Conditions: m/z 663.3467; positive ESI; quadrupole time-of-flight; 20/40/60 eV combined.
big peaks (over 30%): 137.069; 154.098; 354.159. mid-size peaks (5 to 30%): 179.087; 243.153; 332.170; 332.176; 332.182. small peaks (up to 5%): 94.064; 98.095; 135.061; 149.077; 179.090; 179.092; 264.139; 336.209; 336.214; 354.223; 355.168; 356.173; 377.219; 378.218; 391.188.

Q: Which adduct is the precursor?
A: [2M+H]+
Q: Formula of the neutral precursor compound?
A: C18H22FN3O2
Q: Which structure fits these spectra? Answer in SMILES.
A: CC(C)c1nc(C(=O)NC2(c3ccc(F)cc3)CCOCC2)c[nH]1
